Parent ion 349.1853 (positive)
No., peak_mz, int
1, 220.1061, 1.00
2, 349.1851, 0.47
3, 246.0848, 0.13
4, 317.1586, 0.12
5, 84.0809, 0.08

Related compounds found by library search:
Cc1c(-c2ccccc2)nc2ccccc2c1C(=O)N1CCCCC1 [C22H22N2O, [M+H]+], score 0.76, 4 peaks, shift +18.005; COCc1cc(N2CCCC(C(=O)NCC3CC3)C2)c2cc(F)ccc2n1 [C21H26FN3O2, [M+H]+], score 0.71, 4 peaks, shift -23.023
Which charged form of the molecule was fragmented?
[M+H]+
Which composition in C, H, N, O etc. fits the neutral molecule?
C15H23F3N4O2
Major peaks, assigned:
317.1586 C14H20F3N4O+, 246.0848 C10H11F3N3O+, 220.1061 C9H13F3N3+
Class-specific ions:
84.0809 = tetrahydropyridinium (piperidine type)
Structure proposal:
C(C)C(COC)NC(=O)N1CCC(n2ccc(C(F)(F)F)n2)CC1
Instrument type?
Bruker timsTOF Pro 2
Which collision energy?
20 eV
Collision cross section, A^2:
172.1
